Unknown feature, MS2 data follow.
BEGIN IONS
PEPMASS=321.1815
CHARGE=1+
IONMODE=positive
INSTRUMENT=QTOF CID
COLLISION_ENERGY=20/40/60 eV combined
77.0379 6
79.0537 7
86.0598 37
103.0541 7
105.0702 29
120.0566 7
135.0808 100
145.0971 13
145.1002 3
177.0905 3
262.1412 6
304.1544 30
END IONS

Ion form [M+H]+; neutral M computed as 321.1815 - 1.0073 = 320.1742.
Entry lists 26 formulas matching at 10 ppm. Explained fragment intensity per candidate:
C17H24N2O4 +1.9 ppm, 100%
C11H25N6O3P +5.1 ppm, 95%
C15H21FN6O -5.8 ppm, 98%
C10H21FN8O3 +6.7 ppm, 97%
m/z 262.1412 -> C15H20NO3+ (from C17H24N2O4); no match within C15H21FN6O.
C17H24N2O4 is favoured by the fragmentation data (+1.9 ppm; RDBE 7).
Consistent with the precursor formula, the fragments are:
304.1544 C17H22NO4+, loss of ammonia (H3N)
145.0971 C6H13N2O2+, loss of C11H12O2
135.0808 C9H11O+, loss of C8H14N2O3
120.0566 C8H8O+, loss of C9H17N2O3
105.0702 C8H9+, loss of C9H16N2O4
103.0541 C8H7+, loss of C9H18N2O4
86.0598 C4H8NO+, loss of C13H17NO3
Fragments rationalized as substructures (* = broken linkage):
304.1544 *C(=O)CC1COCCN1C(=O)CC(C)c1ccccc1OC
145.0971 *N1CCOCC1CC(N)=O
135.0808 *C(C)c1ccccc1OC
105.0702 *c1ccccc1C(*)C
Name: 2-{4-[3-(2-methoxyphenyl)butanoyl]morpholin-3-yl}acetamide; Formula: C17H24N2O4; SMILES: COc1ccccc1C(C)CC(=O)N1CCOCC1CC(N)=O
